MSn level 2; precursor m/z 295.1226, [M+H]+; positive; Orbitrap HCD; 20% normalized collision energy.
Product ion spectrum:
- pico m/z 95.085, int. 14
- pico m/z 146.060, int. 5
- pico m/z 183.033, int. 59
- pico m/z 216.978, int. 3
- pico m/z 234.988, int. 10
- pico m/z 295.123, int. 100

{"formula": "C13H18N4O2S", "smiles": "c1nc(NC2CCC(O)C(C)C2)nc2c1NC(=O)CS2"}
